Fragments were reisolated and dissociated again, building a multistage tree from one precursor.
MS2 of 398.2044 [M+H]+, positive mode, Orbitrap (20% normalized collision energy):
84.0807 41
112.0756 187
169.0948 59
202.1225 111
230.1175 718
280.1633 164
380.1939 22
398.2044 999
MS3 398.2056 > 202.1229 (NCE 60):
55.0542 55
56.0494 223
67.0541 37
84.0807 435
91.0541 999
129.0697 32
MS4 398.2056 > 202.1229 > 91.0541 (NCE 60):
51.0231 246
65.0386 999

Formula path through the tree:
C20H27F3N3O2+ -(C7H11F3N2O)-> C13H16NO+ -(C6H9NO)-> C7H7+
Formula	C20H26F3N3O2
Smiles	O=C(Cc1ccccc1)N1CCCC(C(=O)N2CCN(CC(F)(F)F)CC2)C1
Name	2-phenyl-1-{3-[4-(2,2,2-trifluoroethyl)piperazine-1-carbonyl]piperidin-1-yl}ethan-1-one
